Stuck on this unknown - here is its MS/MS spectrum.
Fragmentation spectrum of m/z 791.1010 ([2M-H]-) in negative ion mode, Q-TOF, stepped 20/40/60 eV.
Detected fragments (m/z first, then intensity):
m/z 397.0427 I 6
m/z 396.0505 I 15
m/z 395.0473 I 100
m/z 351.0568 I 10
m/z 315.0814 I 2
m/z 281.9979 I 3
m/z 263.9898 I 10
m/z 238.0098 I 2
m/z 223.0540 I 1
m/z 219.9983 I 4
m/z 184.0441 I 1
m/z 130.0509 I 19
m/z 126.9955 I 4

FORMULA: C17H17ClN2O5S
SMILES: O=C(O)C1COCCN1C(=O)Cc1csc(COc2ccc(Cl)cc2)n1
